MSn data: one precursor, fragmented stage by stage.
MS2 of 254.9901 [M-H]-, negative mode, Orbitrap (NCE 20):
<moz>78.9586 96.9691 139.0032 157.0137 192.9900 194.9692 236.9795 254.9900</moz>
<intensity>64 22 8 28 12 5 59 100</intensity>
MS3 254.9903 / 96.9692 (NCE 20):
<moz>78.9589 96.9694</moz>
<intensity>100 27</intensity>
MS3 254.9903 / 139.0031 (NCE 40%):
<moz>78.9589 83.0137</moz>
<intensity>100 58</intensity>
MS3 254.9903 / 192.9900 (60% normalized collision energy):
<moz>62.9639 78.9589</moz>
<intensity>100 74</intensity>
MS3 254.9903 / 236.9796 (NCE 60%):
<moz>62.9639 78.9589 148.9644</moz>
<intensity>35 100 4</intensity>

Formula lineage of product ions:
C6H8O9P-, minus C6H6O5 gives H2O4P-
C6H8O9P-, minus H5O5P gives C6H3O4-
C6H8O9P-, minus CH2O3 gives C5H6O6P-
C6H8O9P-, minus H2O gives C6H6O8P-
{"formula": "C6H9O9P", "class": "Furanones", "smiles": "O=C1OC(C(O)CO)C(O)=C1OP(=O)(O)O", "name": "L-Ascorbic acid 2-phosphate"}
